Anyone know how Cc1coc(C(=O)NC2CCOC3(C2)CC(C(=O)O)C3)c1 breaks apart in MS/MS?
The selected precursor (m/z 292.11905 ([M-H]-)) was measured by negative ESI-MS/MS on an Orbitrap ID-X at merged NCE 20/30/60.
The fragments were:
m/z = 41.99808 81.03401 124.03997 150.05565 167.07091 210.07682 218.11841 292.11890
I = 22 7 24 5 5 9 11 100
ion = [CNO-] [C5H5O-] [C6H6NO2-] [C8H8NO2-] [C9H11O3-] [C10H12NO4-] [C13H16NO2-] [C15H18NO5-]
